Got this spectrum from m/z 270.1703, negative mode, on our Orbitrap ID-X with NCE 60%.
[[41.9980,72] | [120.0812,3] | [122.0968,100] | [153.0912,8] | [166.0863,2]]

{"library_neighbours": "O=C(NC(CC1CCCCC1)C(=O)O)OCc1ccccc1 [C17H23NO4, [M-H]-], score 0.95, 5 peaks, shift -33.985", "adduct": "[M-H]-", "neutral_mass": "271.1784", "candidate_formulas": "C15H26FNS (+2.1 ppm), C7H22FN7O3 (+2.8 ppm), C14H25NO4 (-2.9 ppm)", "formula": "C14H25NO4", "name": "Boc-dl-cha-oh", "smiles": "CC(C)(C)OC(=O)NC(CC1CCCCC1)C(=O)O"}
